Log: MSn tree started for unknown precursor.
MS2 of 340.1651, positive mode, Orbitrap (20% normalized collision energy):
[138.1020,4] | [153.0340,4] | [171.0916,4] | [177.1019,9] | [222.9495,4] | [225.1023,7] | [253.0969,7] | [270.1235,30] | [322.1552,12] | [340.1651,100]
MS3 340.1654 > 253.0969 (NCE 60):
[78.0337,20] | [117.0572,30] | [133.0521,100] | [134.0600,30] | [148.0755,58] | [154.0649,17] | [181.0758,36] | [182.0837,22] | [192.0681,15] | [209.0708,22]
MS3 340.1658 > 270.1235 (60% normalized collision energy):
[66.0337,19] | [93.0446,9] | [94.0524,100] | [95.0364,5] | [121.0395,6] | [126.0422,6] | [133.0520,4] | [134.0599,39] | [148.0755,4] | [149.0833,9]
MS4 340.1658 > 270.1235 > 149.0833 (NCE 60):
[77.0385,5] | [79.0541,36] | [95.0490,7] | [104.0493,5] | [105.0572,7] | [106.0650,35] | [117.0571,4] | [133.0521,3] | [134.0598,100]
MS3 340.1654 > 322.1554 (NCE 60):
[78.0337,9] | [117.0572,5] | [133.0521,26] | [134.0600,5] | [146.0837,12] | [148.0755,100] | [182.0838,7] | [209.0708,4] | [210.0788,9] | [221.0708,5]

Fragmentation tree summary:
C19H22N3O3+ -(C4H9NO)-> C15H13N2O2+
C19H22N3O3+ -(C4H6O)-> C15H16N3O2+ -(C6H5N2O)-> C9H11NO+
C19H22N3O3+ -(H2O)-> C19H20N3O2+
ADDUCT	[M+H]+
FORMULA	C19H21N3O3
SMILES	c1c(OC)ccc2c1CCN2C(=O)c1ccnc(NC(=O)C(C)C)c1
